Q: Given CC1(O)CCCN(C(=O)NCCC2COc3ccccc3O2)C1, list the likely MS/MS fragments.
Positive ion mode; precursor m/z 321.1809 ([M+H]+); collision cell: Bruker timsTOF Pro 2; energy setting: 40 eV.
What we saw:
mass, Intensity, annotation
135.044, 66, C8H7O2+
124.076, 208, C7H10NO+
106.065, 29, C7H8N+
98.097, 999, C6H12N+
96.081, 80, C6H10N+
96.045, 119, C5H6NO+
81.070, 72, C6H9+
Ion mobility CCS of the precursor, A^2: 173.2
